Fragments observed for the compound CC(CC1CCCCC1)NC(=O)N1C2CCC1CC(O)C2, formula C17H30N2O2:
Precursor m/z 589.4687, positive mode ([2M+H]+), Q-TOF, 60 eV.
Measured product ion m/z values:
84.081, 21 "C5H10N+"
93.070, 123 "C7H9+"
128.108, 663 "C7H14NO+"
136.076, 63 "C8H10NO+"
154.087, 150 "C8H12NO2+"
171.114, 110 "C8H15N2O2+"
295.238, 1000 "C17H31N2O2+"
